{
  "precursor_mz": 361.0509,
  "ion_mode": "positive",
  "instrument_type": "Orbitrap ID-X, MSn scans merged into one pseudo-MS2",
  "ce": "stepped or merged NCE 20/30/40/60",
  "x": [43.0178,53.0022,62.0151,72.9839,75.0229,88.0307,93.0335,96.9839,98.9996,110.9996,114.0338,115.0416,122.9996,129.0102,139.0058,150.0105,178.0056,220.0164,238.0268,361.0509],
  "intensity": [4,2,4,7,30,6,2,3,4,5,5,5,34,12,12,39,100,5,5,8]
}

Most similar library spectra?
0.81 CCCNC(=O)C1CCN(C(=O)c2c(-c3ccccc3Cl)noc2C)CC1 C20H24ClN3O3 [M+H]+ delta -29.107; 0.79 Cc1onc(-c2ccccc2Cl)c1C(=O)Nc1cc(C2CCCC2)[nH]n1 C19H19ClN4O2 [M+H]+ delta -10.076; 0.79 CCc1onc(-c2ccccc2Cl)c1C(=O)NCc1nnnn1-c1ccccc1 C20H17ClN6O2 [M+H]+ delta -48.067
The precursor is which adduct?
[M+H]+
What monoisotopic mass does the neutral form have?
360.0432
Which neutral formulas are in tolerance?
C13H10F6O5 (+1.1 ppm), C18H14Cl2N2O2 (+1.1 ppm), C16H10ClF5N2 (-4.6 ppm), C10H18Cl2F4N2OS (-4.7 ppm); 77 CHNOPSFCl formulas within 5 ppm
State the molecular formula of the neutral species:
C18H14Cl2N2O2
SMILES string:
Cc1onc(-c2ccccc2Cl)c1C(=O)N(C)c1ccc(Cl)cc1
Compound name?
TGR5 Receptor Agonist
